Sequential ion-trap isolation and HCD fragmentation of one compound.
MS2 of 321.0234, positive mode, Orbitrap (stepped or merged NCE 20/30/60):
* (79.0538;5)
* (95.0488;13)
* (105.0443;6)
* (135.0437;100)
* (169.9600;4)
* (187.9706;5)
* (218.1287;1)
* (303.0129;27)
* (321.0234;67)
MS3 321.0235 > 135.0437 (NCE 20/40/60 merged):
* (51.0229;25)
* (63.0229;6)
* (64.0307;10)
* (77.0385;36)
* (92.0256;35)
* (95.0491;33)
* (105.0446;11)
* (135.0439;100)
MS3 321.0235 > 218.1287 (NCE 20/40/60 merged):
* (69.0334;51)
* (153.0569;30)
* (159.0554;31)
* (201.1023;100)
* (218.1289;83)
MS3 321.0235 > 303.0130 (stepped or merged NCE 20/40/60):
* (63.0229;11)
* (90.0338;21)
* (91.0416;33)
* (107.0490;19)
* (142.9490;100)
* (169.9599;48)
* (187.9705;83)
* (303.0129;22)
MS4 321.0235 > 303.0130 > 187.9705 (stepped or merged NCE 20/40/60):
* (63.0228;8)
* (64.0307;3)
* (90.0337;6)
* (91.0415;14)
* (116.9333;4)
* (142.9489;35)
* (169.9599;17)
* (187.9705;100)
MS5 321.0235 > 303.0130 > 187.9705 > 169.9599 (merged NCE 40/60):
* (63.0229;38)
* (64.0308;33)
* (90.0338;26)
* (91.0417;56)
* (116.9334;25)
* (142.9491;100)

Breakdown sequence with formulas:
C14H14BrN2O2+ -(C6H7BrN2)-> C8H7O2+
C14H14BrN2O2+ -(H2O)-> C14H12BrN2O+
ADDUCT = [M+H]+
FORMULA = C14H13BrN2O2
SMILES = COc1ccccc1C(=O)Nc1ccc(Br)c(C)n1
NAME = N-(5-bromo-6-methylpyridin-2-yl)-2-methoxybenzamide
